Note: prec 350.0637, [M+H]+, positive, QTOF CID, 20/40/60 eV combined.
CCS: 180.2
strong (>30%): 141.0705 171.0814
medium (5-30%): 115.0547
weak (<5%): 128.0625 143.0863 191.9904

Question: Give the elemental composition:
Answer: C15H15N3O3S2
Question: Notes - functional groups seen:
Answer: methoxy, sulfonamide, benzene ring, thiazole
Question: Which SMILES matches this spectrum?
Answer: COc1ccc2ccccc2c1CNc1ncc(S(N)(=O)=O)s1
